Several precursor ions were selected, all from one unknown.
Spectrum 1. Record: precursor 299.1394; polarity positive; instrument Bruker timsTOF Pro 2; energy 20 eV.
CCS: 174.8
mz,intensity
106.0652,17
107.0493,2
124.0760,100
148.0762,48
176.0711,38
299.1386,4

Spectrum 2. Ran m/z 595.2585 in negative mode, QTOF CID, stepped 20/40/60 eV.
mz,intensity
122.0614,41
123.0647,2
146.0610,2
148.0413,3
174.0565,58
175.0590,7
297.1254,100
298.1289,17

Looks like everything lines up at 298.1321 from 299.1394 as [M+H]+; 298.1329 from 595.2585 as [2M-H]- neutral.
- What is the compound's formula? C17H18N2O3
- Which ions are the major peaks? from the [M+H]+ precursor, 176.0711 C10H10NO2+, 148.0762 C9H10NO+, 124.0760 C7H10NO+, 106.0652 C7H8N+
- SMILES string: CC(=O)Nc1ccc(CC(=O)Nc2ccc(C)cc2O)cc1
